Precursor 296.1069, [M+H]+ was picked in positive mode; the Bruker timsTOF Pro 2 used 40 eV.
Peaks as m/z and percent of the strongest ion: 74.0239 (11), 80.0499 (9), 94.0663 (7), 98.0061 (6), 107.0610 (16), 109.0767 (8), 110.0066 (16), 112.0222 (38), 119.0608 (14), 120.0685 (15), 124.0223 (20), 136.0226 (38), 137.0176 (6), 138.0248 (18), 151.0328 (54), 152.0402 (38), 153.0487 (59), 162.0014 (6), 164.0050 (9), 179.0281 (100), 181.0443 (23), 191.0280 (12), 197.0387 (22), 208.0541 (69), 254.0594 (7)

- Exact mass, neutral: 295.0991
- Chemical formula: C13H17N3O3S
- Candidate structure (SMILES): Cc1nn(C)c2sc(C(=O)N(CC(=O)O)C(C)C)cc12
- Name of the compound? 2-(1-{1,3-dimethyl-1H-thieno[2,3-c]pyrazol-5-yl}-N-(propan-2-yl)formamido)acetic acid
